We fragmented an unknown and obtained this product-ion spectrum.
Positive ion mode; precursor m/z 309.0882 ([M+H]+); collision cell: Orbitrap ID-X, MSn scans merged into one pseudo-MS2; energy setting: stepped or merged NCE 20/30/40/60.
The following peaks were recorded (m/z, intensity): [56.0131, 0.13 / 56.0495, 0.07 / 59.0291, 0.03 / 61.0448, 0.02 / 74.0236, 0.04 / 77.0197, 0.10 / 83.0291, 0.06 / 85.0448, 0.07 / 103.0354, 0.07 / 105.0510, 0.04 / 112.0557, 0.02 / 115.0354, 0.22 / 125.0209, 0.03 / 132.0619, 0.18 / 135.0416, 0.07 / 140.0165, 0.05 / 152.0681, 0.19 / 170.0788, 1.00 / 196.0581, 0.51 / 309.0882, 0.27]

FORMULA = C12H15F3N2O2S
RDBE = 5
GROUPS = alcohol; urea; piperidine; thiophene; trifluoromethyl
SMILES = C1CN(C(=O)Nc2cscc2C)CCC1(O)C(F)(F)F
